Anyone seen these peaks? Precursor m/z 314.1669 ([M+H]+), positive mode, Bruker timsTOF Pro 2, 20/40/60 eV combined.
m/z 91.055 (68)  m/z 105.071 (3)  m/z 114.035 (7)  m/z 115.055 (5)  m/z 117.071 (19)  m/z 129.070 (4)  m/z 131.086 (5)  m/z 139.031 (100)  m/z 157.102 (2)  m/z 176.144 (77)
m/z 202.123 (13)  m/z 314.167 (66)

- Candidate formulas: C18H20FN3O (+1.9 ppm), C8H21F2N9S (-4.0 ppm), C13H26F2NO3P (-7.1 ppm); 27 CHNOPSFCl formulas within 10 ppm
- MolecularFormula: C18H20FN3O
- functional_groups: urea; benzene ring; pyridine; piperidine; aryl fluoride
- Report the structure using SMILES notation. O=C(Nc1ccncc1F)N1CCC(Cc2ccccc2)CC1
- Record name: 4-benzyl-N-(3-fluoropyridin-4-yl)piperidine-1-carboxamide
